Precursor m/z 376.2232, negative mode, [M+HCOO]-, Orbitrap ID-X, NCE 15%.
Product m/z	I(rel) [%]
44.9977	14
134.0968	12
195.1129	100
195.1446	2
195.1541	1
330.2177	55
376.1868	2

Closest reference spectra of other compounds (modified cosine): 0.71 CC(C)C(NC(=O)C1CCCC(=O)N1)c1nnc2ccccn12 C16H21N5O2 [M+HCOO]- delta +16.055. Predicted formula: C19H29N3O2. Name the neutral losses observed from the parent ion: CH2O2 (formic acid from the adduct) to 330.2177. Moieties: amide; tertiary amine; benzene ring; pyrrolidine. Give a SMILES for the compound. CC(C)c1ccc(NC(=O)CCC(=O)NCCN2CCCC2)cc1.
